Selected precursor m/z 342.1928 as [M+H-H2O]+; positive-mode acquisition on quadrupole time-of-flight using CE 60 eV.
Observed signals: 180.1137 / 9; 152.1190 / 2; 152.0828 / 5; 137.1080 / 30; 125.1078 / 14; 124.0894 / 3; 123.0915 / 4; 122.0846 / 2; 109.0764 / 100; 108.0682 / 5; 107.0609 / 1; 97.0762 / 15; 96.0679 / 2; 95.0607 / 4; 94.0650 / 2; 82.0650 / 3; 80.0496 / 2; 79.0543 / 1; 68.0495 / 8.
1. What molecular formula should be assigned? C18H25N5O3
2. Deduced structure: CCN1CCOC(CNC(=O)c2cc(C3CC3)on2)C1c1ccnn1C
